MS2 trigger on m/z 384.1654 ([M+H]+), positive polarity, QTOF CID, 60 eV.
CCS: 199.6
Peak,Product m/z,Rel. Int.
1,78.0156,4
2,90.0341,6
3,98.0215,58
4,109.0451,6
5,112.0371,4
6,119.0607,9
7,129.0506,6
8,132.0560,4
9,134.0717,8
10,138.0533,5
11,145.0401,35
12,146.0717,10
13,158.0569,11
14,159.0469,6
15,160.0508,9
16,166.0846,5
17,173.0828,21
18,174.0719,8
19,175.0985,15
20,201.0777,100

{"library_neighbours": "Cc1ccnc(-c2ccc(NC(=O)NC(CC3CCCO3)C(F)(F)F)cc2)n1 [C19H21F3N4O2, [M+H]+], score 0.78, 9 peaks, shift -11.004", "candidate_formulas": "C19H29NO3S2 (-2.0 ppm), C17H29ClF2NO2P (-2.9 ppm), C17H20F3N5O2 (+3.2 ppm), C17H28F3NOS2 (+4.4 ppm); 85 CHNOPSFCl formulas within 10 ppm", "formula": "C17H20F3N5O2", "precursor_ion": "C17H21F3N5O2+", "fragments": "146.0717 C8H8N3+; 129.0506 C7H7F2+; 119.0607 C7H7N2+; 98.0215 C2H3F3N+; 90.0341 C6H4N+", "groups": "urea; benzene ring; trifluoromethyl", "smiles": "C(C1CCCO1)C(NC(=O)Nc1ccc(-c2ncn(C)n2)cc1)C(F)(F)F"}
